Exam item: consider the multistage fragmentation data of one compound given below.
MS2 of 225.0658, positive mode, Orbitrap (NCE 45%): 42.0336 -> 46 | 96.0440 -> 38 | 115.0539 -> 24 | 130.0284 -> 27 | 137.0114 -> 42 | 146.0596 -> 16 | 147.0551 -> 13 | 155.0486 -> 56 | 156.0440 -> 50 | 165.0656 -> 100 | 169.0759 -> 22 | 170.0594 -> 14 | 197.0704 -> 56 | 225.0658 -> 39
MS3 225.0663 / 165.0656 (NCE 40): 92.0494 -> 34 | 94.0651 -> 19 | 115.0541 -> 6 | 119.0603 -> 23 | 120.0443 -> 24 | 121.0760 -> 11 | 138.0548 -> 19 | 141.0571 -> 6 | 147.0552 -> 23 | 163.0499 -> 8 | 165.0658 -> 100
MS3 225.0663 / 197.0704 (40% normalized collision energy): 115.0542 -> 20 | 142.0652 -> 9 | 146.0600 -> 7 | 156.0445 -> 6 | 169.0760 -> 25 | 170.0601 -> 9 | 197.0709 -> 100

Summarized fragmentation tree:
C13H9N2O2+, minus C5 gives C8H9N2O2+
C13H9N2O2+, minus CO gives C12H9N2O+
{"adduct": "[M+H-H2O]+", "formula": "C13H10N2O3", "smiles": "OC(=O)c1cn(C)nc1-c1coc2ccccc12"}
